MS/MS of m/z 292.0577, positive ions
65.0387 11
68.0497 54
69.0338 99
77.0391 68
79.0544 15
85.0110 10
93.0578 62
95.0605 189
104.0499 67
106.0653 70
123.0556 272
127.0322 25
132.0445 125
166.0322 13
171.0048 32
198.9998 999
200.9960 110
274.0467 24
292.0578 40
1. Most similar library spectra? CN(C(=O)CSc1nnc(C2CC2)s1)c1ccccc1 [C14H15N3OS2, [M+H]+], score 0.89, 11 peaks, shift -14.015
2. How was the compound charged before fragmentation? [M+H]+
3. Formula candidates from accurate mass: C6H15Cl2N5O4 (+1.1 ppm), C13H13N3OS2 (+1.4 ppm), C12H15ClFNO2S (+2.8 ppm), C11H18NO2PS2 (-4.2 ppm), C12H10ClN5O2 (-6.5 ppm); 54 CHNOPSFCl formulas within 10 ppm
4. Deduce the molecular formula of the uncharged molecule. C13H13N3OS2
5. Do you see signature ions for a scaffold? 77.0391 = phenyl
6. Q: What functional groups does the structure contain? amide, thioether, benzene ring
7. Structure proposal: O=C(CSc1nnc(C2CC2)s1)Nc1ccccc1
8. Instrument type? Bruker timsTOF Pro 2
9. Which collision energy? 20/40/60 eV combined
10. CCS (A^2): 165.2
